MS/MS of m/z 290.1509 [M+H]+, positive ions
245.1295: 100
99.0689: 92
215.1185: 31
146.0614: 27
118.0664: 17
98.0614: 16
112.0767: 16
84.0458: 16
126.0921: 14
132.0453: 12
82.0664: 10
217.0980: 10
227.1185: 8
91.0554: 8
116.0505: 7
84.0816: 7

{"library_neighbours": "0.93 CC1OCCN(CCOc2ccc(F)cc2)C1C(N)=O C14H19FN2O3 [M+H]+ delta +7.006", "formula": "C15H19N3O3", "neutral_losses": "CH3NO (formamide (or NH3 + CO)) to 245.1295", "smiles": "CC1OCCN(CCOc2cccc(C#N)c2)C1C(N)=O", "name": "(2R,3S)-4-[2-(3-cyanophenoxy)ethyl]-2-methylmorpholine-3-carboxamide", "instrument": "Bruker timsTOF Pro 2", "collision_energy": "40 eV", "ccs": "173.6"}
